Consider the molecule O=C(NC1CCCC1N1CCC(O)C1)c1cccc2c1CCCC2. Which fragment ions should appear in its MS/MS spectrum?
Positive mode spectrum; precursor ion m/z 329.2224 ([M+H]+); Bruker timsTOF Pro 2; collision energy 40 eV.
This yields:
[67.054, 3]
[91.054, 21]
[131.086, 33]
[133.102, 22]
[154.123, 9]
[159.081, 100]
[176.108, 36]
[242.154, 63]
